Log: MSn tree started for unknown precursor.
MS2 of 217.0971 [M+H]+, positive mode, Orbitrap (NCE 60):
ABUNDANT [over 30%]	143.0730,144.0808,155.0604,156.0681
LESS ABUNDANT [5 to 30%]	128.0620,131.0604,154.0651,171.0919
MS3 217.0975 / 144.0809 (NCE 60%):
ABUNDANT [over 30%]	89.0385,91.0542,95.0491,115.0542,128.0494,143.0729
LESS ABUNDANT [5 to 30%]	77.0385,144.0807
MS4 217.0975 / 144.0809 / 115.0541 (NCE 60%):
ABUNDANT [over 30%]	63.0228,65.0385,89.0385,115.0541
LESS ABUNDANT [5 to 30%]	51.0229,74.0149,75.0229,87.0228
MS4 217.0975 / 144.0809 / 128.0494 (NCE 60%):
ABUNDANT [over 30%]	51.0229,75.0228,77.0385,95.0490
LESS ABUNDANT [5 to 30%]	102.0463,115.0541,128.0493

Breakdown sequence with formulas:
C12H13N2O2+, minus C2H3NO2 gives C10H10N+, minus CH3N gives C9H7+
C12H13N2O2+, minus C2H3NO2 gives C10H10N+, minus CH4 gives C9H6N+
MolecularFormula: C12H12N2O2
Candidate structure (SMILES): Cn1nc(C2CC2C(=O)O)c2ccccc21
